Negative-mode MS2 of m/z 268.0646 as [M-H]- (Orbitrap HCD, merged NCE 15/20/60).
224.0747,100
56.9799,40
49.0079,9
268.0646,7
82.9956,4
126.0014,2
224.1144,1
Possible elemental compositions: C12H15NO4S (-1.1 ppm), C9H13F2NO6 (+2.9 ppm), C13H16FNS2 (+3.9 ppm), C12H13ClFN3O (-4.6 ppm); 10 CHNOPSFCl formulas within 5 ppm
Formula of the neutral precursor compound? C12H15NO4S
Formula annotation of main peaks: 224.0747 C11H14NO2S-; 82.9956 C4H3S-
SMILES: O=C(O)c1ccc(C(=O)NCC2CCCOC2)s1
